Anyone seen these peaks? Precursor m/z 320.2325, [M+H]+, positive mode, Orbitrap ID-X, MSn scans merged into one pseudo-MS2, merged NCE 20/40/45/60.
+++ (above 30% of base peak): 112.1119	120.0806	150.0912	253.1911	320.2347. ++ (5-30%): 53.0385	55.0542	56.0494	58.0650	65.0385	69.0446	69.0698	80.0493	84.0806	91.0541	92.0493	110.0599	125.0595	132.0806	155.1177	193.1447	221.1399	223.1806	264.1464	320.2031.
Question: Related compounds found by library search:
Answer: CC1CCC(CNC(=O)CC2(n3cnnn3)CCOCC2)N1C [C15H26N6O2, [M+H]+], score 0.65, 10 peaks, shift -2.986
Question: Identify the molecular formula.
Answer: C18H29N3O2
Question: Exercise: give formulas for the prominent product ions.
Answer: 253.1911 C14H25N2O2+, 150.0912 C9H12NO+, 120.0806 C8H10N+, 112.1119 C7H14N+, 84.0806 C5H10N+
Question: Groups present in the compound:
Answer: amide; tertiary amine; pyrrolidine
Question: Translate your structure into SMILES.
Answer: CCN1CCCC1CNC(=O)CC1(n2cccc2)CCOCC1
Question: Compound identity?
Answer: N-[(1-ethyl-2-pyrrolidinyl)methyl]-2-[4-(1H-pyrrol-1-yl)tetrahydro-2H-pyran-4-yl]acetamide
